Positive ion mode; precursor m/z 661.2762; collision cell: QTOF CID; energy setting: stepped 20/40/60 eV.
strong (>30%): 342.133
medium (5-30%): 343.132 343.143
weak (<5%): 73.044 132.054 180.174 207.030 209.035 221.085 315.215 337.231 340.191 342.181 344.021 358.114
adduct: [2M+Na]+
formula: C18H17N5O
fragments: 342.133 C18H17N5NaO+
rdbe: 13
smiles: CN(Cc1nnc2ccccn12)C(=O)Cc1c[nH]c2ccccc12
